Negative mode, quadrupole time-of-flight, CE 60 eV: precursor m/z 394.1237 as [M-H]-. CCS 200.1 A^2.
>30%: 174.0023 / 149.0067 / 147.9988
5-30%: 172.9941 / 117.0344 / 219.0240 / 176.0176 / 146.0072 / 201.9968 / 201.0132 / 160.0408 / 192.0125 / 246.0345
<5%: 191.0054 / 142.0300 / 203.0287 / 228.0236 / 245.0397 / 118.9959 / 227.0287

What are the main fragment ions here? 246.0345 C11H8N3O2S-; 201.9968 C10H4NO2S-; 201.0132 C10H5N2OS-; 176.0176 C9H6NOS-; 174.0023 C9H4NOS-; 172.9941 C9H3NOS-; 146.0072 C8H4NS-; 117.0344 C8H5O-
What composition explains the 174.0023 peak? C9H4NOS-
Based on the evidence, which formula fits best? C21H21N3O3S
Suggested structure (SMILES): CCCC(NC(=O)c1ccccc1)c1nc(-c2ccc(O)c(C(N)=O)c2)cs1
Proper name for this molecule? 2-hydroxy-5-{2-[1-(phenylformamido)butyl]-1,3-thiazol-4-yl}benzamide
